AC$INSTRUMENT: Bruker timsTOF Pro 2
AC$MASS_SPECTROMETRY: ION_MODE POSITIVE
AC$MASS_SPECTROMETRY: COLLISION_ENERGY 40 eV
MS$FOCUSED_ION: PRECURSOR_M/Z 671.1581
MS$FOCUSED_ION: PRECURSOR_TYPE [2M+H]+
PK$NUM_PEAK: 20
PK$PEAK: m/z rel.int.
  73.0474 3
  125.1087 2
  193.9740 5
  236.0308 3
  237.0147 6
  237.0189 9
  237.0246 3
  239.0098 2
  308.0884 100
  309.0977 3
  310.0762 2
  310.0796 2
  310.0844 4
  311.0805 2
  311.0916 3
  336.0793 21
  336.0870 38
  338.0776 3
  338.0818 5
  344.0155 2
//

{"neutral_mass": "335.0762", "formula": "C15H17N3O2S2", "precursor_ion": "C30H35N6O4S4+", "rdbe": "9", "smiles": "CC(C)C1C(=O)NCCN1C(=O)c1csc(-c2cccs2)n1"}
